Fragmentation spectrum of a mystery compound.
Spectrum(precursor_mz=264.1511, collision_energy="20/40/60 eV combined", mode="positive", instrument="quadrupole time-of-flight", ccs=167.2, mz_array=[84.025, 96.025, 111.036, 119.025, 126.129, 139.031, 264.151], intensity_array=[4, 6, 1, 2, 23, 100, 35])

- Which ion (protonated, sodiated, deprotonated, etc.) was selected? [M+H]+
- what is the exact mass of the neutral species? 263.1434
- Annotated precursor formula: C14H19FN3O+
- Determine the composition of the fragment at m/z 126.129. C8H16N+
- Loss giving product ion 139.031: C8H15N
- Which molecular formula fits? C14H18FN3O
- RDBE: 7
- Please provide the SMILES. O=C(Nc1cncc(F)c1)N1CC2CCCCC2C1
